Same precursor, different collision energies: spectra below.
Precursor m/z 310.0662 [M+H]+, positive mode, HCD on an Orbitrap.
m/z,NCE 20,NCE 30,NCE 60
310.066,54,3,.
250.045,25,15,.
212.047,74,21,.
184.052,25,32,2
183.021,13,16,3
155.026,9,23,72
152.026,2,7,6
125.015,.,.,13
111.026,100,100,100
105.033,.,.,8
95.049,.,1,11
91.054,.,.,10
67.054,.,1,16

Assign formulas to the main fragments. 250.045 C13H13ClNS+; 212.047 C10H11ClNO2+; 184.052 C9H11ClNO+; 183.021 C9H8ClO2+; 155.026 C8H8ClO+; 125.015 C7H6Cl+; 111.026 C6H7S+. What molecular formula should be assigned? C15H16ClNO2S. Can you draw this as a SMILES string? COC(=O)C(NCCc1cccs1)c1ccccc1Cl.
